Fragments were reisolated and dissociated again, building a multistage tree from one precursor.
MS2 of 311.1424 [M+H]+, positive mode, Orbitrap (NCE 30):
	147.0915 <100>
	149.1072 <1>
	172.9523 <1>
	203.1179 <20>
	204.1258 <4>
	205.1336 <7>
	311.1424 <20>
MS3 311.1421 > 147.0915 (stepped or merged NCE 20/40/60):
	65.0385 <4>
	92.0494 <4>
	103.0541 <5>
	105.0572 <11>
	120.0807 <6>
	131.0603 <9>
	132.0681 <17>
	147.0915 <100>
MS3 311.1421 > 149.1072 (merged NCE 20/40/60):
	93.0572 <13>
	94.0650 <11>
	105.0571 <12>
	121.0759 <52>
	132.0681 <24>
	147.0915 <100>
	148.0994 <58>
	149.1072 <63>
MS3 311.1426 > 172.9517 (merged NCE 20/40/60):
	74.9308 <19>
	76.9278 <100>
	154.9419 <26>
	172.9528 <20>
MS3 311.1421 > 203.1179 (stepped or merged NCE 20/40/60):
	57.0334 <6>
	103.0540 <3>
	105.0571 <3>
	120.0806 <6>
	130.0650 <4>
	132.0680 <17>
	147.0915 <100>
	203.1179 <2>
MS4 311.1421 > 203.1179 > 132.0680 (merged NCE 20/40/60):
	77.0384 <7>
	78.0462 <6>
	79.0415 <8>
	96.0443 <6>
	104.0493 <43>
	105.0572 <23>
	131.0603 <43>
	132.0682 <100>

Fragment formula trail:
C15H23N2O3S+ -(C6H12O3S)-> C9H11N2+
C15H23N2O3S+ -(C6H10O3S)-> C9H13N2+
C15H23N2O3S+ -(C3H8O2S)-> C12H15N2O+ -(C4H7O)-> C8H8N2+
State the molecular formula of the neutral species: C15H22N2O3S. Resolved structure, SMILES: CCC(=O)N1CCCc2cc(NS(=O)(=O)C(C)C)ccc21.
